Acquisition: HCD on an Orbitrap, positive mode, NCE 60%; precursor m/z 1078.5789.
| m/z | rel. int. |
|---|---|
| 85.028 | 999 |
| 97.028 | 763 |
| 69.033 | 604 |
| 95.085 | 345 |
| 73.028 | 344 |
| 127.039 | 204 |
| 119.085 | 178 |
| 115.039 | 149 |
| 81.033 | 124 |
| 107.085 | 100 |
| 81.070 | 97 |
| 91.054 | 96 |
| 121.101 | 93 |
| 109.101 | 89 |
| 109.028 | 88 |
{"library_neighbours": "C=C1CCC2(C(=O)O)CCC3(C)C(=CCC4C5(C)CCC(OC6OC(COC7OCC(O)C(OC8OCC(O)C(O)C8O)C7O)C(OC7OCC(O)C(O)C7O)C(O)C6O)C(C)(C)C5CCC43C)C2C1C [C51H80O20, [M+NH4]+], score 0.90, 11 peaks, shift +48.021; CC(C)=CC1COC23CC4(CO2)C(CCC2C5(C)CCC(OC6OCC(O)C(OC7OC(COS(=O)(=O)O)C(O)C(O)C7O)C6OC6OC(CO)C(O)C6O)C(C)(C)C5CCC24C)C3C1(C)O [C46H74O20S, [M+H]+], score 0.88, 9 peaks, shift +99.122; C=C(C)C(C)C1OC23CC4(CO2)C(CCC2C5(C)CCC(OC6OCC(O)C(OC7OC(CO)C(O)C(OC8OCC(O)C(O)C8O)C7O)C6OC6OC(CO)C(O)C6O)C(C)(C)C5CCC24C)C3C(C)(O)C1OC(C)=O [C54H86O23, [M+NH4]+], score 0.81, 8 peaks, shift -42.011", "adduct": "[M+NH4]+", "formula": "C52H84O22", "fragments": "97.028 C5H5O2+; 85.028 C4H5O2+; 69.033 C4H5O+", "smiles": "CC1(C)CCC2(C(=O)O)C(O)CC3(C)C(=CCC4C5(C)CCC(OC6OC(COC7OCC(O)C(O)C7OC7OCC(O)C(O)C7O)C(O)C(O)C6OC6OC(CO)C(O)C(O)C6O)C(C)(C)C5CCC43C)C2C1", "main_family": "Fabaceae"}
